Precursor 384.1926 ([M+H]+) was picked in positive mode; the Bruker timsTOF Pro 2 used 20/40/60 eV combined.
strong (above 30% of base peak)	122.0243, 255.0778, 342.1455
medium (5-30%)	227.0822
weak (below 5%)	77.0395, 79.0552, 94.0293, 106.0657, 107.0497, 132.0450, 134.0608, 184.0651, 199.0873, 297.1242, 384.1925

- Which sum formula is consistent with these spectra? C21H25N3O4
- Canonical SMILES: Cc1ccc(NC(=O)c2ccc(OC(C)C)nc2)cc1C(=O)N1CCOCC1
